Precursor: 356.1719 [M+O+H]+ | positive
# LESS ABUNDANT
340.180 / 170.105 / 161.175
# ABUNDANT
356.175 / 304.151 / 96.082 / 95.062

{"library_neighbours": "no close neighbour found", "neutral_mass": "339.1695", "formula": "C18H21N5O2", "fragments": "340.180 C18H22N5O2+; 96.082 C6H10N+; 95.062 C5H7N2+", "smiles": "Cn1ccnc1CC1CCCN(C(=O)c2cc(-c3ccco3)[nH]n2)C1", "instrument": "Bruker timsTOF Pro 2", "collision_energy": "20/40/60 eV combined", "ccs": "155.1"}
